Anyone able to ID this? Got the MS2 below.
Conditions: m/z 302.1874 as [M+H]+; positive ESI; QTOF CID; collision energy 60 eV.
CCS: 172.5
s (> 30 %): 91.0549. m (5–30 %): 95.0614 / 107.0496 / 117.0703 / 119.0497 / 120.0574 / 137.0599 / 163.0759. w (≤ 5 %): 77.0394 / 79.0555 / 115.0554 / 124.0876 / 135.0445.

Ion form [M+H]+; neutral M computed as 302.1874 - 1.0073 = 301.1801.
formula_candidates=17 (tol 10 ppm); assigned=C17H23N3O2; error=+3.6 ppm; rdbe=8
With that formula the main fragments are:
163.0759 C10H11O2+, loss of C7H13N3
137.0599 C8H9O2+, loss of C9H15N3
120.0574 C6H6N3+, loss of C11H18O2
119.0497 C8H7O+, loss of C9H17N3O
117.0703 C9H9+, loss of C8H15N3O2
107.0496 C7H7O+, loss of C10H17N3O
91.0549 C7H7+, loss of C10H17N3O2; benzyl/tropylium
Which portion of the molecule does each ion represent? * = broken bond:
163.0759 *C(C)c1ccc2c(c1)OCCO2
137.0599 *c1ccc2c(c1)OCCO2
The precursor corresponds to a C17H23N3O2 species with structure CCn1nc(C)c(NC(C)c2ccc3c(c2)OCCO3)c1C.
